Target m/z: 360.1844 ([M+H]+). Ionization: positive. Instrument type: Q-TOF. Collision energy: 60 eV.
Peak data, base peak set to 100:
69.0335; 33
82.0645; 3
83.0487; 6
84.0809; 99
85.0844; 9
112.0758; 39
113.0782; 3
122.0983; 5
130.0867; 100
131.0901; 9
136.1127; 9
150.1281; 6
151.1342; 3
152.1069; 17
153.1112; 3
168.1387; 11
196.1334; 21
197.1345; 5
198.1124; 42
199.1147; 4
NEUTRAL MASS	359.1766
CANDIDATE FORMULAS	C17H29NO5S (+1.3 ppm), C13H29NO10 (-5.6 ppm), C13H20F3N9 (-6.3 ppm), C16H30N3O2PS (-7.0 ppm), C15H28F3NO3S (+8.1 ppm); 50 CHNOPSFCl formulas within 10 ppm
FORMULA	C17H29NO5S
FRAGMENTS	198.1124 C10H16NO3+; 196.1334 C11H18NO2+; 168.1387 C10H18NO+; 152.1069 C9H14NO+; 130.0867 C6H12NO2+; 112.0758 C6H10NO+; 84.0809 C5H10N+; 69.0335 C4H5O+
GROUPS	carboxylic acid, amide, sulfone, pyrrolidine
SMILES	CC(C)C(C(=O)N1CCC(C)(C(=O)O)C1)S(=O)(=O)C1CCCCC1
